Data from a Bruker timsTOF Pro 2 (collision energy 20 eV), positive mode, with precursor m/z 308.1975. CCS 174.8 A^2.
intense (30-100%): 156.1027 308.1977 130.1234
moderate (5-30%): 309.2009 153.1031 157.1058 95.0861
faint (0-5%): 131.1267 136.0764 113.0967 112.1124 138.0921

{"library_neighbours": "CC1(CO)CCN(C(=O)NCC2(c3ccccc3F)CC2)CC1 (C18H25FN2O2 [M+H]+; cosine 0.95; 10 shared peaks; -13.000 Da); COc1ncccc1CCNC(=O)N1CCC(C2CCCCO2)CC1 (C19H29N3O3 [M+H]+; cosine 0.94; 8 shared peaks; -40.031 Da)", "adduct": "[M+H]+", "formula": "C16H25N3O3", "fragments": "156.1027 C8H14NO2+, 153.1031 C8H13N2O+, 136.0764 C8H10NO+, 130.1234 C7H16NO+, 113.0967 C7H13O+, 112.1124 C7H14N+, 95.0861 C7H11+", "smiles": "COc1ncccc1CCNC(=O)N1CC(C)C(C)(CO)C1", "name": "3-(hydroxymethyl)-N-[2-(2-methoxypyridin-3-yl)ethyl]-3,4-dimethylpyrrolidine-1-carboxamide"}
